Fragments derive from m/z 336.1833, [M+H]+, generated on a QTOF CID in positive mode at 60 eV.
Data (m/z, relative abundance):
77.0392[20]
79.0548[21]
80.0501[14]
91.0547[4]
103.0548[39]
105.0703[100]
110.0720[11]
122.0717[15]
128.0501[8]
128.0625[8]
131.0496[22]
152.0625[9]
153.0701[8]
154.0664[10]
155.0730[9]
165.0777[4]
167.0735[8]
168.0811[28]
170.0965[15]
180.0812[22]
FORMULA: C19H21N5O
SMILES: O=C(NCc1nnc2n1CCC2)c1cccn1CCc1ccccc1
